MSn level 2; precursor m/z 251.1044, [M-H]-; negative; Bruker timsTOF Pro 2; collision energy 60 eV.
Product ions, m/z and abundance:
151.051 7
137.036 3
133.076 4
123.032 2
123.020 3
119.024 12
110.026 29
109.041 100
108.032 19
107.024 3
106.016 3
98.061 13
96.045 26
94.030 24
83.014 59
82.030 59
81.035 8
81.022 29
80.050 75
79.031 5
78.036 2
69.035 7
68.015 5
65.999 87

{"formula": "C12H16N2O4", "smiles": "C=C(C)CC(NC(=O)c1c(C)noc1C)C(=O)O"}
